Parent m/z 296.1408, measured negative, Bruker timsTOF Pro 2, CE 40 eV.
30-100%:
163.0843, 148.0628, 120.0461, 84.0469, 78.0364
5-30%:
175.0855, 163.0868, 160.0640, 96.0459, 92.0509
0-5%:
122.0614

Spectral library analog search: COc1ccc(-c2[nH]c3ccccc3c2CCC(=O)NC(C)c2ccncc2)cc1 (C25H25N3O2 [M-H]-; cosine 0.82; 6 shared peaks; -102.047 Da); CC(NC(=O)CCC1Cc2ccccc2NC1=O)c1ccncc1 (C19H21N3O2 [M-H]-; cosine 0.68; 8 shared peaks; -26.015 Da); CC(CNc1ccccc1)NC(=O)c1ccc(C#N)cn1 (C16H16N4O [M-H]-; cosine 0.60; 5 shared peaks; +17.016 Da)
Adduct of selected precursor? [M-H]-
From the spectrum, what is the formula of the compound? C17H19N3O2
Loss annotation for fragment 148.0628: C9H10NO
Unsaturation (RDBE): 10
Compound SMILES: CC(NC(=O)CCNC(=O)c1ccccc1)c1ccncc1
